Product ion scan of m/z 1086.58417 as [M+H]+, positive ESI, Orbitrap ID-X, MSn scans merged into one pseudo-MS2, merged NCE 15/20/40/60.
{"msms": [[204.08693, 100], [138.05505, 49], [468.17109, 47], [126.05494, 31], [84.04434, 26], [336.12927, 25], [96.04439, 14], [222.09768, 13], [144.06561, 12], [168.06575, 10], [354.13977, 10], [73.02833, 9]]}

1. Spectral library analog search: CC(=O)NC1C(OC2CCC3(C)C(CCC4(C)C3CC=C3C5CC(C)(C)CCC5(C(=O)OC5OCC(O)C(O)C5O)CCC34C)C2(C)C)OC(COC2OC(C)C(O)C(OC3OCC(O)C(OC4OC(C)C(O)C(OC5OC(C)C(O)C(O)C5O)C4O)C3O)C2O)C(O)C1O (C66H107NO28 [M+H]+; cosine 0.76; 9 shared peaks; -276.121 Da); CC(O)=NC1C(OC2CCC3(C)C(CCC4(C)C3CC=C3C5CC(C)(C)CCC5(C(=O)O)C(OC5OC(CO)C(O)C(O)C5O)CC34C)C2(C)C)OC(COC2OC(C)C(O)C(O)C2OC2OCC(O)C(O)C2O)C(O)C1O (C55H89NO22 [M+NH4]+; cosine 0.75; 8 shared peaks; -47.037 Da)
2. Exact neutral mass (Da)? 1085.5771
3. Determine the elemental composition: C54H87NO21
4. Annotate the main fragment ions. 468.17109 C18H30NO13+, 204.08693 C8H14NO5+, 84.04434 C4H6NO+
5. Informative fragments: 204.08693 = HexNAc oxonium
6. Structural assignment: CC(=O)NC1C(OC2CCC3(C)C(CCC4(C)C3CC=C3C5CC(C)(C)CCC5(C(=O)OC5OC(CO)C(O)C(O)C5O)CCC34C)C2(C)C)OC(COC2OCC(O)C(O)C2OC2OCC(O)C(O)C2O)C(O)C1O
